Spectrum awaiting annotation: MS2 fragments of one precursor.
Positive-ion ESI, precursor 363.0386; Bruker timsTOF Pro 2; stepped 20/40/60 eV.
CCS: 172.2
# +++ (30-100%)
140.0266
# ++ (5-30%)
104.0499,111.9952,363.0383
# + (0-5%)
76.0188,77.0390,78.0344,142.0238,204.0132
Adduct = [M+H]+
Precursor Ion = C14H14ClF2N2O3S+
Formula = C14H13ClF2N2O3S
Rdbe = 8
Smiles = CC(NS(=O)(=O)c1ccccc1OC(F)F)c1ccc(Cl)cn1
Name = N-[(1S)-1-(5-chloropyridin-2-yl)ethyl]-2-(difluoromethoxy)benzene-1-sulfonamide
